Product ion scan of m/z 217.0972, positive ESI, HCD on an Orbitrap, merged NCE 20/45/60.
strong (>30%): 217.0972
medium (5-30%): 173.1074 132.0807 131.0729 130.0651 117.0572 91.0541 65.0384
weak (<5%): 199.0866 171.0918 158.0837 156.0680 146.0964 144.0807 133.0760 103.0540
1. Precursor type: [M+H]+
2. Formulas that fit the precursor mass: C12H12N2O2 (+0.2 ppm), C9H16ClF3 (+3.1 ppm), C7H15F3N2S (-4.1 ppm), C7H13ClN6 (+4.2 ppm)
3. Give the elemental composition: C12H12N2O2
4. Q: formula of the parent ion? C12H13N2O2+
5. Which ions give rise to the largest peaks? 199.0866 C12H11N2O+; 173.1074 C11H13N2+; 91.0541 C7H7+
6. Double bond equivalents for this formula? 8
7. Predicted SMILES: Cc1ccccc1-n1ncc(C(=O)O)c1C
